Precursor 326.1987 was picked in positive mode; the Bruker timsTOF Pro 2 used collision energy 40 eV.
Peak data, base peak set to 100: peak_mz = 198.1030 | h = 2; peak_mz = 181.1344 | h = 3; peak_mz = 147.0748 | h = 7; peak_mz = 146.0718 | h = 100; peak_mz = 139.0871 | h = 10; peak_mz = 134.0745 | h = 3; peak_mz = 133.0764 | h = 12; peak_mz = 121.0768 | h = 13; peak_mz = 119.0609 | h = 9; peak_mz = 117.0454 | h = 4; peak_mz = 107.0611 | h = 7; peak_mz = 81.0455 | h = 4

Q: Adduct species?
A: [M+H]+
Q: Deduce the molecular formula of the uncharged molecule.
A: C18H23N5O
Q: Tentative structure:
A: c1nn(C(C)C)cc1C1CN(c2nccc(C)c2C#N)CC1CO
